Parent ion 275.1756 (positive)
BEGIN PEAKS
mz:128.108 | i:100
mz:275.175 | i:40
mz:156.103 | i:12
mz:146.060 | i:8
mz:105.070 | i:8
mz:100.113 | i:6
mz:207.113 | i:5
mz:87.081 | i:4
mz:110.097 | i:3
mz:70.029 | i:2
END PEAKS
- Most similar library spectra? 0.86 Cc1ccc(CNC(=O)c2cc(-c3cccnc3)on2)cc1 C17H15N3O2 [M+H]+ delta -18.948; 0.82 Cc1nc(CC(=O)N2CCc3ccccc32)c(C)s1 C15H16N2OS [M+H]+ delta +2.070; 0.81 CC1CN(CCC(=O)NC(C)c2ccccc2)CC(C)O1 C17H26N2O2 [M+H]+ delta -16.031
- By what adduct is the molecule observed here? [M+H-CH3OH]+
- Possible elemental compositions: C17H26N2O3 (+0.6 ppm), C15H28F2N2S (+1.3 ppm), C12H27ClN6O (+3.4 ppm), C10H23FN8O2 (+5.7 ppm); 14 CHNOPSFCl formulas within 10 ppm
- From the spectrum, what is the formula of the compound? C17H26N2O3
- Product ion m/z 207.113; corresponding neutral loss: C5H8
- Structural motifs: methoxy, urea, benzene ring, morpholine
- Deduced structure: CCC1(C)CN(C(=O)NCc2cccc(COC)c2)CCO1
- Which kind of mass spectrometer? Bruker timsTOF Pro 2
- Energy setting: 20 eV
- Collision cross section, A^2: 164.9
